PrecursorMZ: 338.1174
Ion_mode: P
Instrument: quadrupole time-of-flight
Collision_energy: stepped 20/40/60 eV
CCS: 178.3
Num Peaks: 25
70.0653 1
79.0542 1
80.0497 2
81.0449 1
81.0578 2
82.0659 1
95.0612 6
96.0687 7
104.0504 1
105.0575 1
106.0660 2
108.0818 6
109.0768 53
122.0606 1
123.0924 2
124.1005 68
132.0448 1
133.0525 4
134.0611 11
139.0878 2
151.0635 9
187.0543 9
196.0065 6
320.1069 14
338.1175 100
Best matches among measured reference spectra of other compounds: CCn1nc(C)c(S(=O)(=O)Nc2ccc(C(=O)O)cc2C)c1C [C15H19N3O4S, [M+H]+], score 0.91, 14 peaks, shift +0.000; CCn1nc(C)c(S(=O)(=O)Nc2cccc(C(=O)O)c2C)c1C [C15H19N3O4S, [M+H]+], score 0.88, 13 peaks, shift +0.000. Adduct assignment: [M+H]+. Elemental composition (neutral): C15H19N3O4S. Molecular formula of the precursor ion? C15H20N3O4S+. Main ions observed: 320.1069 C15H18N3O3S+; 124.1005 C7H12N2+; 109.0768 C6H9N2+. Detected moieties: carboxylic acid, aniline nitrogen, sulfonamide, benzene ring, pyrazole. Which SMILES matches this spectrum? CCn1nc(C)c(S(=O)(=O)Nc2ccc(C(=O)O)c(C)c2)c1C.
